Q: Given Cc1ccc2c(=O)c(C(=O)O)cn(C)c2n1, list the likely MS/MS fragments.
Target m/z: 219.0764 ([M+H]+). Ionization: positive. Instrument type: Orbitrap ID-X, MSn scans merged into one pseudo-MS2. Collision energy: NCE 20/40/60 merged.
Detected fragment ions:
m/z|intensità
51.0229|17
91.0541|15
104.0493|41
117.0572|12
118.0650|17
145.0759|41
173.0709|56
219.0763|100
